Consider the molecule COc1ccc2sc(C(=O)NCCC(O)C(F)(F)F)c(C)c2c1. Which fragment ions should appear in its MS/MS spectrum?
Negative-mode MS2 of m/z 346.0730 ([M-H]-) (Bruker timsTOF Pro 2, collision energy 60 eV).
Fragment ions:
>30%:
161.0066 [C9H5OS-], 162.0149
5-30%:
68.9957 [CF3-], 177.0378 [C10H9OS-]
